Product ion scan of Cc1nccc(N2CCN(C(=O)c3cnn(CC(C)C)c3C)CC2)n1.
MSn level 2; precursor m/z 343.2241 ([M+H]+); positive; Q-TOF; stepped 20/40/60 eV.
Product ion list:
tall:
109.040 165.103 343.226
medium:
178.098 234.161
short:
136.087 179.129
CCS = 194.5
